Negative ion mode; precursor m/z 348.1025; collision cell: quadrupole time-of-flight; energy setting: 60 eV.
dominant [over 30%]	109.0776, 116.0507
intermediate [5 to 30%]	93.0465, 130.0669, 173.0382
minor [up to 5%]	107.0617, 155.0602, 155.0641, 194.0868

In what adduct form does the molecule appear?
[M-H]-
Ion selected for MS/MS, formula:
C16H18N3O4S-
State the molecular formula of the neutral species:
C16H19N3O4S
Double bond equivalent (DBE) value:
9
Does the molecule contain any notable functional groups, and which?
carboxylic acid, aniline nitrogen, sulfonamide, benzene ring, pyrazole
Molecular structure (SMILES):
C(C)c1nn(C)cc1S(=O)(=O)N1CC(CC(=O)O)c2ccccc21
State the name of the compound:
2-{1-[(3-ethyl-1-methyl-1H-pyrazol-4-yl)sulfonyl]-2,3-dihydro-1H-indol-3-yl}acetic acid
